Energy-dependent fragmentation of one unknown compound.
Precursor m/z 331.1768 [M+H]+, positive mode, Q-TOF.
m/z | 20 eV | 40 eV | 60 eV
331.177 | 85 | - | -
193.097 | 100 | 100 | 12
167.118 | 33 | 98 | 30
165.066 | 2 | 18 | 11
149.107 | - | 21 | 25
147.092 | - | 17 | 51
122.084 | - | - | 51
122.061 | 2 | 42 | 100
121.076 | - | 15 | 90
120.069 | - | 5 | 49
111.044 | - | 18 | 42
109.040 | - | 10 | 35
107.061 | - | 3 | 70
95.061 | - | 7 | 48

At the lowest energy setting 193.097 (C10H13N2O2+) is the base peak; at the highest, 122.061 (C7H8NO+) is.
{"fragments": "193.097 C10H13N2O2+, 167.118 C9H15N2O+, 165.066 C8H9N2O2+, 149.107 C9H13N2+, 147.092 C9H11N2+, 122.084 C7H10N2+, 122.061 C7H8NO+, 121.076 C7H9N2+", "formula": "C17H22N4O3", "smiles": "COc1ccc(CNC(=O)C2CCCOC2c2nccn2C)nc1", "name": "(2R,3R)-N-[(5-methoxypyridin-2-yl)methyl]-2-(1-methyl-1H-imidazol-2-yl)oxane-3-carboxamide"}
